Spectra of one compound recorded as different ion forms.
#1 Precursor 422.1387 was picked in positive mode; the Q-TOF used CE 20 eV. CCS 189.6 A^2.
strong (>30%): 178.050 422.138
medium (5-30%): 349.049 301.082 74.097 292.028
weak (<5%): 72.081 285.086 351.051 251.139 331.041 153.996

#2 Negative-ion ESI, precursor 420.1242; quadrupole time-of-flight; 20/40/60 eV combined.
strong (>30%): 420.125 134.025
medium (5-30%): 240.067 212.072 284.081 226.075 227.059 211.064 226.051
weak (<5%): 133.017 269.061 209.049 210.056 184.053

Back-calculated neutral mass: 421.1314 from 422.1387 as [M+H]+, 421.1315 from 420.1242 as [M-H]-.
FORMULA	C19H23N3O6S
FRAGMENTS	from the [M+H]+ precursor, 349.049 C15H13N2O6S+, 292.028 C13H10NO5S+, 178.050 C9H8NO3+, 74.097 C4H12N+, 72.081 C4H10N+
SMILES	CCN(CC)S(=O)(=O)c1ccc(O)c(NC(=O)c2cccc(OCC(N)=O)c2)c1
NAME	3-(carbamoylmethoxy)-N-[5-(diethylsulfamoyl)-2-hydroxyphenyl]benzamide
